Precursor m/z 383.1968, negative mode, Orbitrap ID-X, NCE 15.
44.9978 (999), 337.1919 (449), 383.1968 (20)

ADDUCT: [M+HCOO]-
NEUTRAL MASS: 338.1994
FORMULA: C21H26N2O2
FRAGMENTS: 337.1919 C21H25N2O2-
SMILES: c1cccc(C)c1CCC(=O)NC(c1cccnc1)C1CCOCC1
